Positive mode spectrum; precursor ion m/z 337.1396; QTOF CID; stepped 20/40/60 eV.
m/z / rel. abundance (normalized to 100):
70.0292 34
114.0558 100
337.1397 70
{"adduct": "[M+H]+", "candidate_formulas": "C16H20N2O6 (+0.6 ppm), C22H18F2O (-0.7 ppm), C12H22ClFN6S (+7.1 ppm); 65 CHNOPSFCl formulas within 10 ppm", "formula": "C16H20N2O6", "fragments": "114.0558 C5H8NO2+; 70.0292 C3H4NO+", "smiles": "O=C(Oc1ccc(OC(=O)N2CCOCC2)cc1)N1CCOCC1", "name": "4-(morpholine-4-carbonyloxy)phenyl morpholine-4-carboxylate"}
